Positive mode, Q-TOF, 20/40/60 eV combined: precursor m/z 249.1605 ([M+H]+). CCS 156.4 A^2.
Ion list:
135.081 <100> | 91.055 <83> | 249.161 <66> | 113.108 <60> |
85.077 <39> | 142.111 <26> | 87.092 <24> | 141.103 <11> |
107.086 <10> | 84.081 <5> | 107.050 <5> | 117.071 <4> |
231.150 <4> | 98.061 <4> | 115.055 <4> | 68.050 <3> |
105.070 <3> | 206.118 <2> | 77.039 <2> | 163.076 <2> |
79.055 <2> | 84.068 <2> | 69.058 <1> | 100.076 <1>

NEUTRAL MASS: 248.1525
PRECURSOR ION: C14H21N2O2+
FRAGMENTS: 135.081 C9H11O+; 113.108 C6H13N2+; 91.055 C7H7+
FORMULA: C14H20N2O2
RDBE: 6
GROUPS: amide; secondary amine; benzene ring; piperazine
SMILES: Cc1ccccc1OC(C)C(=O)N1CCNCC1
